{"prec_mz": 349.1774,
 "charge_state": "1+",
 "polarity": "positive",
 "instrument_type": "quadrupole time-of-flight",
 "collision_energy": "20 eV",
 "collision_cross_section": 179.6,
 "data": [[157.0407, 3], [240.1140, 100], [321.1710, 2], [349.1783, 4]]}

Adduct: [M+H]+
Formula: C19H20N6O
Smiles: O=C(c1cccc2nccnc12)N1CCCC1Cn1cc(C2CC2)nn1
